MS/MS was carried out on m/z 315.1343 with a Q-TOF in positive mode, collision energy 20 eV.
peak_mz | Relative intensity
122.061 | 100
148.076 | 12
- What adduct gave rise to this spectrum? [M+H]+
- Chemical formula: C17H18N2O4
- Report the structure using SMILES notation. Cc1ccc(C(=O)N2CCOc3ccccc3C2C(=O)O)n1C
- Give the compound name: 4-(1,5-dimethyl-1H-pyrrole-2-carbonyl)-2,3,4,5-tetrahydro-1,4-benzoxazepine-5-carboxylic acid
